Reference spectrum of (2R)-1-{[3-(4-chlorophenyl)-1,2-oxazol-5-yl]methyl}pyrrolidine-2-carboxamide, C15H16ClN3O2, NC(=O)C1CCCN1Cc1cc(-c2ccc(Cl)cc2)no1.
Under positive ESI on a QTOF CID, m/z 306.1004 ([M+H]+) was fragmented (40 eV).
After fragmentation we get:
164.0266/1000 "C9H7ClN+" | 106.0656/781 | 233.0851/647 "C13H14ClN2+" | 82.0656/510 "C5H8N+" | 192.0220/414 "C10H7ClNO+" | 111.0001/169 "C6H4Cl+" | 138.0108/168 | 79.0545/165 "C6H7+" | 261.0795/149 "C14H14ClN2O+" | 204.0583/144 | 139.0027/93 | 94.0658/92 "C6H8N+" | 77.0391/87 "C6H5+" | 178.0061/85 "C9H5ClNO+" | 96.0816/81 "C6H10N+" | 206.0739/81 | 166.0422/61 "C9H9ClN+"
